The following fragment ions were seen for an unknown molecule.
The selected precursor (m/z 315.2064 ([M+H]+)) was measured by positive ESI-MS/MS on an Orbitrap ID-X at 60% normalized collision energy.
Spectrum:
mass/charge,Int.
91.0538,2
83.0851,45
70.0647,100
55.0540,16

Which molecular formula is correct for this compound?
C19H26N2O2
Which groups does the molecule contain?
amide, benzene ring, pyrrolidine
SMILES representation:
C1CCCCC1C(=O)N1CCCC1C(=O)NCc1ccccc1
